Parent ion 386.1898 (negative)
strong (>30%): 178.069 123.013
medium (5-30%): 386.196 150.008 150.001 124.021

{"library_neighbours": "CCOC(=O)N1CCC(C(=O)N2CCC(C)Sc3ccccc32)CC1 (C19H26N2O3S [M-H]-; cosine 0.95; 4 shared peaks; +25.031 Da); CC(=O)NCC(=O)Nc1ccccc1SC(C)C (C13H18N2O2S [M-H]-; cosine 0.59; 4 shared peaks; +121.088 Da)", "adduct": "[M-H]-", "formula": "C21H29N3O2S", "rdbe": "9", "smiles": "CC1CCN(C(=O)C2CCN(C(=O)N3CCCC3)CC2)c2ccccc2S1", "instrument": "Bruker timsTOF Pro 2", "collision_energy": "40 eV", "ccs": "202.5"}
